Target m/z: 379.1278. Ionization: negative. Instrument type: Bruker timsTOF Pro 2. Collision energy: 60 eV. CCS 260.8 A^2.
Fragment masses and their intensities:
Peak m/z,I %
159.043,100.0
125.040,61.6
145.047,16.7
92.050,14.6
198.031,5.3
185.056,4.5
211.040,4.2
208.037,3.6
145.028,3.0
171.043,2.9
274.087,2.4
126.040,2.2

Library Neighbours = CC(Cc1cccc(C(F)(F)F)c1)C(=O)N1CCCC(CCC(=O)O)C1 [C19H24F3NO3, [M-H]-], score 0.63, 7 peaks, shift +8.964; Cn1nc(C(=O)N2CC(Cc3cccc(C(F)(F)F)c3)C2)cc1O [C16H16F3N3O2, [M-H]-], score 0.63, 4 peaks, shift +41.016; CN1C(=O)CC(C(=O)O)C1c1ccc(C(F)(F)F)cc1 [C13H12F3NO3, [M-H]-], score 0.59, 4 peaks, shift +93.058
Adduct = [M+HCOO]-
Candidate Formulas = C18H17F3N2O (+0.9 ppm), C15H26O4S2 (+7.0 ppm), C12H20ClFN6O2 (-7.3 ppm); 64 CHNOPSFCl formulas within 10 ppm
Formula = C18H17F3N2O
Smiles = Cc1ccc(CNC(=O)C2CC2c2cccc(C(F)(F)F)c2)cn1
